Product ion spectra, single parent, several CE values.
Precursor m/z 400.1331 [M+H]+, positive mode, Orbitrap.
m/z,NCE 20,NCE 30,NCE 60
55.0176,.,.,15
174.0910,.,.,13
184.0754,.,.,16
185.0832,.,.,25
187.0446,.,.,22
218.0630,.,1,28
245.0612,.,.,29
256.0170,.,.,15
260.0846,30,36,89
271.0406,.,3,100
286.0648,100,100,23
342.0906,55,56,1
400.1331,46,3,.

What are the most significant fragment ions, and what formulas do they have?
342.0906 C17H16N3O3S+; 286.0648 C14H12N3O2S+; 260.0846 C13H14N3OS+; 55.0176 C3H3O+
Empirical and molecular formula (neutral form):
C20H21N3O4S
What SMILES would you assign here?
COc1ccc2[nH]c(C)c(-c3csc(NC(=O)C4CC(=O)OC4(C)C)n3)c2c1
